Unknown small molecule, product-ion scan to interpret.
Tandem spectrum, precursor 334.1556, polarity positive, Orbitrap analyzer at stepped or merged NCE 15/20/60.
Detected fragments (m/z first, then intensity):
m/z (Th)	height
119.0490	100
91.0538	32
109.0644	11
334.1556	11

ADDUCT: [M+H]+
NEUTRAL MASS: 333.1477
PRECURSOR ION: C20H20N3O2+
FRAGMENTS: 119.0490 C8H7O+; 91.0538 C7H7+
DIAGNOSTIC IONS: 91.0538 = benzyl/tropylium
FORMULA: C20H19N3O2
RDBE: 13
GROUPS: amide; benzene ring
SMILES: Cc1ccccc1C(=O)Nc1ccccc1Cc1nc(C2CC2)no1
